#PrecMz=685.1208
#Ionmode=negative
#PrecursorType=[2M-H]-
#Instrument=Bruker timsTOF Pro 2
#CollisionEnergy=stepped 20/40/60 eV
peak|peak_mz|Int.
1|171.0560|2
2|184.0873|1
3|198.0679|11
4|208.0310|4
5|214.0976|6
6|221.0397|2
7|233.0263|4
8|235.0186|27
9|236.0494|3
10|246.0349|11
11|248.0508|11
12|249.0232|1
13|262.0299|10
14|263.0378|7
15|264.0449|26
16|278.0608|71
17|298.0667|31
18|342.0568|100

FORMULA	C13H14FN3O5S
SMILES	COc1cc(NS(=O)(=O)c2cc(C)cc(C(=O)O)c2F)nn1C
